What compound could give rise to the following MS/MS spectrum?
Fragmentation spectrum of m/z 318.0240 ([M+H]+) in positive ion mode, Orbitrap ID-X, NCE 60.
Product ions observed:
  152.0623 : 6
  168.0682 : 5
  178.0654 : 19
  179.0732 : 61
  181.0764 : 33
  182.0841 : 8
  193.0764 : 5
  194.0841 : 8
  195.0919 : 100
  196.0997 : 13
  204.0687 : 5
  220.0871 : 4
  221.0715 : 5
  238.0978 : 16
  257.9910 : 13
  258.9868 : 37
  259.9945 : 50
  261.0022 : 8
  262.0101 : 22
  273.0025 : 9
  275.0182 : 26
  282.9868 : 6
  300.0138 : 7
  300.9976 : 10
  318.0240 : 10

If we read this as [M+H]+, the neutral should be 318.0240 - 1.0073 = 317.0167 Da.
Elemental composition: C14H12BrN3O, +1.1 ppm, RDBE 10.
Here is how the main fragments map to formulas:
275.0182 C13H12BrN2+, loss of isocyanic acid (CHNO)
262.0101 C12H11BrN2+, loss of C2H2NO
259.9945 C12H9BrN2+, loss of C2H4NO
258.9868 C12H8BrN2+, loss of C2H5NO
238.0978 C14H12N3O+, loss of hydrogen bromide (BrH)
195.0919 C13H11N2+, loss of CH2BrNO
181.0764 C12H9N2+, loss of C2H4BrNO
179.0732 C13H9N+, loss of CH4BrN2O
178.0654 C13H8N+, loss of CH5BrN2O
Rough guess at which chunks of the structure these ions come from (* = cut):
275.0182 *CCc1cc(-c2cc(Br)cnc2N)ccc1*
262.0101 *Cc1cc(-c2cc(Br)cnc2N)ccc1*
259.9945 *Cc1cc(-c2cc(Br)cnc2N)ccc1*
258.9868 *Cc1cc(-c2cc(Br)cnc2N)ccc1*
The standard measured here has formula C14H12BrN3O and structure Nc1ncc(Br)cc1-c1ccc2c(c1)CCNC2=O.
